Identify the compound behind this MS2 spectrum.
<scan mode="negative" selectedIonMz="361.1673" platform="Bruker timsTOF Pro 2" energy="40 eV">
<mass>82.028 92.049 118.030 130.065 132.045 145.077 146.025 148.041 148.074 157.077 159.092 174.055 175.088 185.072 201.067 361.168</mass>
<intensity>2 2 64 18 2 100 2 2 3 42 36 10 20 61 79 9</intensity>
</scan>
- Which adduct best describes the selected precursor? [M-H]-
- Neutral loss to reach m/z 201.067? C10H12N2
- Molecular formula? C21H22N4O2
- Output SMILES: Cc1cc2ncn(CC(=O)Nc3cccc(C(=O)NC4CC4)c3)c2cc1C
- What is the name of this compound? N-cyclopropyl-3-[2-(5,6-dimethyl-1H-1,3-benzodiazol-1-yl)acetamido]benzamide
